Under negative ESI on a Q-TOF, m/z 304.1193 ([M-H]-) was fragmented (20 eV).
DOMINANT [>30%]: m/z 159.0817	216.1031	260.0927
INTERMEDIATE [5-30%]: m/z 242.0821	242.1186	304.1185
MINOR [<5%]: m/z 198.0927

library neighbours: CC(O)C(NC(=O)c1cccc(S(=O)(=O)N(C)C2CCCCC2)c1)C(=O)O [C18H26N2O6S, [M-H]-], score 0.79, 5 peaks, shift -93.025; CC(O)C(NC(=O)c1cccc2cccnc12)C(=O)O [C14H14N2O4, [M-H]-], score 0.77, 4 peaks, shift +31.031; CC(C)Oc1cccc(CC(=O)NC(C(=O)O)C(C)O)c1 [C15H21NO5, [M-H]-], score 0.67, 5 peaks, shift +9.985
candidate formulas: C16H19NO5 (+0.8 ppm), C9H16FN7O4 (+5.9 ppm), C12H20F5NS (+9.6 ppm); 30 CHNOPSFCl formulas within 10 ppm
formula: C16H19NO5
precursor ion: C16H18NO5-
smiles: Cc1ccc(C)c2c(C)c(C(=O)NC(C(=O)O)C(C)O)oc12
